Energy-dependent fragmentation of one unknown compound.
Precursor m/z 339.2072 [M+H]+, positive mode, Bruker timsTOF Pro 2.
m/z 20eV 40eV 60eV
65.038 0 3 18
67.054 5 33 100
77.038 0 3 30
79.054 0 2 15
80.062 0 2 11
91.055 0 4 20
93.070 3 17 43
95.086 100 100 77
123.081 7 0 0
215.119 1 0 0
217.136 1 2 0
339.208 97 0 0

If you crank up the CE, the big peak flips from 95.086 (C7H11+) to 67.054 (C5H7+).
1. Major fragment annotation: 95.086 C7H11+, 93.070 C7H9+, 91.055 C7H7+, 80.062 C6H8+, 79.054 C6H7+, 77.038 C6H5+, 67.054 C5H7+, 65.038 C5H5+
2. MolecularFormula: C21H26N2O2
3. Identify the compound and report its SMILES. C=CCC1(C(=O)N2CCC(c3nc4cccc(C)c4o3)CC2)CCC1
